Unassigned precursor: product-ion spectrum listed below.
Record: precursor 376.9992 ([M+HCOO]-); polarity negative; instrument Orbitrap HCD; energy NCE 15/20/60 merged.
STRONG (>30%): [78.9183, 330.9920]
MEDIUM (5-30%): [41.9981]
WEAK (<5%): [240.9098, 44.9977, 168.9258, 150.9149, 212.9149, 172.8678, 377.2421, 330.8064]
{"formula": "C11H13BrN2O5", "smiles": "O=c1[nH]c(=O)n(C2CC(O)C(CO)O2)cc1C=CBr", "name": "Brivudine"}
